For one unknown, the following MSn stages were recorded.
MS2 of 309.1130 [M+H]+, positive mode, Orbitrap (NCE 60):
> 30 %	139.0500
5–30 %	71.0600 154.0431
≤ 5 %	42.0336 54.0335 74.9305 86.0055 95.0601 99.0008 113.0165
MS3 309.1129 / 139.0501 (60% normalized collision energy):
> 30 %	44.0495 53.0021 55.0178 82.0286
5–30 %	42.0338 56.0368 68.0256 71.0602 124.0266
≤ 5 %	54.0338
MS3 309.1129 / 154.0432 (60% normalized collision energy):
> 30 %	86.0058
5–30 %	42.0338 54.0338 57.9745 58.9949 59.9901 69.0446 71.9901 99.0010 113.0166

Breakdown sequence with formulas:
C12H17N6O2S+, minus C6H10N4S gives C6H7N2O2+
C12H17N6O2S+, minus C6H9N3O2 gives C6H8N3S+
{"formula": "C12H16N6O2S", "smiles": "COc1nn(C)cc1C(=O)NC1CN(c2nnc(C)s2)C1"}
